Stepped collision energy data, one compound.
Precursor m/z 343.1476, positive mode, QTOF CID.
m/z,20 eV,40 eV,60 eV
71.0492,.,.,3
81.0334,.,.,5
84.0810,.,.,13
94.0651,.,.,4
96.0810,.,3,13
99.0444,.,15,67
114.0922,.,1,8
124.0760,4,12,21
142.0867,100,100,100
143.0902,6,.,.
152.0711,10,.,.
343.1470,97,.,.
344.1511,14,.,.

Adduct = [M+H]+
Formula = C16H20F2N2O4
Smiles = Cc1ccc(OC(F)F)c(NC(=O)CN2CCCC(C(=O)O)C2)c1
